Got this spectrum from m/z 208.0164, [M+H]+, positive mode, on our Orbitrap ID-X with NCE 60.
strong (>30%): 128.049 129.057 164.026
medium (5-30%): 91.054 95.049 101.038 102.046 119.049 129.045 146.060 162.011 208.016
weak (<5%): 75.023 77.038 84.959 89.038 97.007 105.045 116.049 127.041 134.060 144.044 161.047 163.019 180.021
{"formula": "C10H6ClNO2", "name": "5-Chloroquinoline-6-carboxylic acid", "smiles": "O=C(O)c1ccc2ncccc2c1Cl"}
